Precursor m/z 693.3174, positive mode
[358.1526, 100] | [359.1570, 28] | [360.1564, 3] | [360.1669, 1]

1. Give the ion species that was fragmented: [2M+Na]+
2. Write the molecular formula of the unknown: C20H21N3O2
3. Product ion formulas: 358.1526 C20H21N3NaO2+
4. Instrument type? Bruker timsTOF Pro 2
5. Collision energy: 20 eV
6. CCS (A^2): 260.4
